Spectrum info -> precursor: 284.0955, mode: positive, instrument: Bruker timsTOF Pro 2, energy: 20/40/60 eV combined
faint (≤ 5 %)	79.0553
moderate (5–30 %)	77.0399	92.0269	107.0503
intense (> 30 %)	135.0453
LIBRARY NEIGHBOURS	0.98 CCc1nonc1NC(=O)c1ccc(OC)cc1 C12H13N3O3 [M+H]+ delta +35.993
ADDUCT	[M+H]+
FORMULA	C13H17NO4S
PRECURSOR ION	C13H18NO4S+
DIAGNOSTIC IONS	135.0453 = methylenedioxybenzyl or methoxybenzoyl; 77.0399 = phenyl
SMILES	S(C)CCC(NC(=O)c1ccc(OC)cc1)C(=O)O
